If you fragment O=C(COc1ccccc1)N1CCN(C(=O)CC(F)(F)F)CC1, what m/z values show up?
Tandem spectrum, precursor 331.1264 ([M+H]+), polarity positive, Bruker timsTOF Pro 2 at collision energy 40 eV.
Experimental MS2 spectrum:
>30% at m/z 77.039, 79.054, 107.049, 180.063, 209.090.
5-30% at m/z 68.049, 99.092, 154.048.
CCS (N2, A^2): 174.8
